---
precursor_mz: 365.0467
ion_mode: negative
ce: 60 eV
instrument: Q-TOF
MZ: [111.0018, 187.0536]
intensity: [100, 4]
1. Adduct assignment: [M-H]-
2. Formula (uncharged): C17H16Cl2N2O3
3. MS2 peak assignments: 111.0018 C6H4Cl-
4. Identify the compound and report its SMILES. COc1ccc(Cl)cc1C(=O)Nc1ccc(Cl)c(C(=O)N(C)C)c1
5. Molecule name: 5-chloro-N-[4-chloro-3-(dimethylcarbamoyl)phenyl]-2-methoxybenzamide
